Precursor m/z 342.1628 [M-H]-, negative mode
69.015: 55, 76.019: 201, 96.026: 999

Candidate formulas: C11H24ClF2N7O (+0.5 ppm), C19H22FN3O2 (+1.4 ppm), C11H29N5O3S2 (-3.2 ppm), C15H31Cl2NO3 (+5.8 ppm), C14H31ClNO4P (+6.3 ppm); 44 CHNOPSFCl formulas within 10 ppm
Deduce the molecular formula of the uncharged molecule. C19H22FN3O2
Major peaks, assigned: 96.026 C5H3FN-, 76.019 C5H2N-
What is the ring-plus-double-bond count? 10
Please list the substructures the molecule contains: amide; alcohol; tertiary amine; benzene ring; pyridine; piperidine; aryl fluoride
Structure, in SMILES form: O=C(NC1CN(Cc2ccccc2)CCC1CO)c1cncc(F)c1
Compound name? N-[1-benzyl-4-(hydroxymethyl)piperidin-3-yl]-5-fluoropyridine-3-carboxamide
Instrument: Bruker timsTOF Pro 2
CE: 60 eV
CCS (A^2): 187.9
